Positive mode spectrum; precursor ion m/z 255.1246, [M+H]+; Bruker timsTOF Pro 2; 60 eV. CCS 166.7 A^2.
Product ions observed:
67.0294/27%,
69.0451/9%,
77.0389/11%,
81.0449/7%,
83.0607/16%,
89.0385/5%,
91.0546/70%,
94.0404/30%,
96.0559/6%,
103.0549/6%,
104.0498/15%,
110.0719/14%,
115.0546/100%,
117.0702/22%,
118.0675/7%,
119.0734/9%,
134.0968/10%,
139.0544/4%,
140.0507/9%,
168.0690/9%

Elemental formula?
C14H14N4O
Propose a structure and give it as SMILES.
Nc1nccnc1C(=O)NC1(c2ccccc2)CC1
